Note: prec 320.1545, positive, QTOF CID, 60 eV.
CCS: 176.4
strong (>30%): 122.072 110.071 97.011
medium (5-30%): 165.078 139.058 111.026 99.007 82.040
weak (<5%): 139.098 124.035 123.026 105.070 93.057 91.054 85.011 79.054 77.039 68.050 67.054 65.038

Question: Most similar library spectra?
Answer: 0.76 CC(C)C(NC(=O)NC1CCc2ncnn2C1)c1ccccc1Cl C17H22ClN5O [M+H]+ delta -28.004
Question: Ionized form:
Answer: [M+H]+
Question: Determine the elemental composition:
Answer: C15H21N5OS
Question: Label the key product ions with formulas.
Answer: 165.078 C7H9N4O+, 139.058 C8H11S+, 122.072 C6H8N3+, 110.071 C5H8N3+, 97.011 C5H5S+, 82.040 C3H4N3+, 68.050 C4H6N+
Question: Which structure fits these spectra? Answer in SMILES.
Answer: CC(C)C(NC(=O)NCc1nnc2n1CCC2)c1cccs1
